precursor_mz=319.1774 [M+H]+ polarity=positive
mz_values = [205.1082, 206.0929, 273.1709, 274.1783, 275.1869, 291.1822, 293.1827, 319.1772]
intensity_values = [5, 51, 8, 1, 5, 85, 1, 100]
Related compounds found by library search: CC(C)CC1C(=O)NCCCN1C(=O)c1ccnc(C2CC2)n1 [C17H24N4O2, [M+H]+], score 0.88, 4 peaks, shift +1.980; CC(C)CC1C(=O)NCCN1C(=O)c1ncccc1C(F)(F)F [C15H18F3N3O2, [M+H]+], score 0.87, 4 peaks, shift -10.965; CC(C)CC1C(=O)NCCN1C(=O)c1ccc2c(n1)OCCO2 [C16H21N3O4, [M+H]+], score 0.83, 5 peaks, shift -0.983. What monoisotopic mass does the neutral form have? 318.1692. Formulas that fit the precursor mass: C14H27N2O4P (-2.3 ppm), C16H22N4O3 (+2.9 ppm), C11H22F4N4O2 (+7.0 ppm), C9H19FN10O2 (+7.8 ppm), C21H22N2O (-9.7 ppm); 24 CHNOPSFCl formulas within 10 ppm. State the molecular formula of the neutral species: C16H22N4O3. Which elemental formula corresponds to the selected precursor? C16H23N4O3+. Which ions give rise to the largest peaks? 291.1822 C15H23N4O2+, 275.1869 C15H23N4O+, 273.1709 C15H21N4O+, 206.0929 C10H12N3O2+, 205.1082 C10H13N4O+. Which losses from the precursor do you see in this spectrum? CO (carbon monoxide) to 291.1822. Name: 2-cyclopropyl-6-[2-(2-methylpropyl)-3-oxopiperazine-1-carbonyl]-3,4-dihydropyrimidin-4-one. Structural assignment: CC(C)CC1C(=O)NCCN1C(=O)c1cc(=O)[nH]c(C2CC2)n1. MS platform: Bruker timsTOF Pro 2. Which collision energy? 20 eV. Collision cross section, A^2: 178.6.
